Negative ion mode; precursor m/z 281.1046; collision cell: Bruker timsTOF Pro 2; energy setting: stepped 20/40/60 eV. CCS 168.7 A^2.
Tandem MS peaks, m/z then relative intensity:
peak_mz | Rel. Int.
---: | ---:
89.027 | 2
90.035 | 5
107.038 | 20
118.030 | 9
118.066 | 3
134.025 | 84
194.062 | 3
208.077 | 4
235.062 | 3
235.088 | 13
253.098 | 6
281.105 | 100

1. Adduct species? [M-H]-
2. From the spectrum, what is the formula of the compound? C15H14N4O2
3. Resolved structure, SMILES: c12ccc(C(=O)Nc3ccccc3O)cc1nnn2CC
